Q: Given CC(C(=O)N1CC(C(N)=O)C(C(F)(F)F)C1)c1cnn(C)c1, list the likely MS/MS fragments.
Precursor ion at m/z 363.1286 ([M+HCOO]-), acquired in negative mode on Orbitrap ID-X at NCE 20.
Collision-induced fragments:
41.998 3 CNO-
44.998 100
112.020 5 C5H3FNO-
121.040 11 C6H5N2O-
122.024 6 C6H4NO2-
141.046 10 C6H6FN2O-
152.082 25 C7H10N3O-
155.062 4
257.104 59 C13H13N4O2-
277.110 67 C13H14FN4O2-
297.116 28 C13H15F2N4O2-
317.122 4 C13H16F3N4O2-
